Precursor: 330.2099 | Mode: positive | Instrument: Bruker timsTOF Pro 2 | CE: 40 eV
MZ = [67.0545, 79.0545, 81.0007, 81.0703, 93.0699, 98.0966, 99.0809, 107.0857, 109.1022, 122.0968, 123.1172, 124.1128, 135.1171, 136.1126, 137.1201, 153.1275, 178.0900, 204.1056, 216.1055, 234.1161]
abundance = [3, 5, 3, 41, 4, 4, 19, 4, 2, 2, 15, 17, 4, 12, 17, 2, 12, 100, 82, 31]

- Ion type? [M+H]+
- Molecular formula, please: C17H31NO3S
- Report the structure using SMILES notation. CS(=O)(=O)C1CCCCC1NC1CCOC2(CCCCC2)C1
- Identify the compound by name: N-(2-methanesulfonylcyclohexyl)-1-oxaspiro[5.5]undecan-4-amine
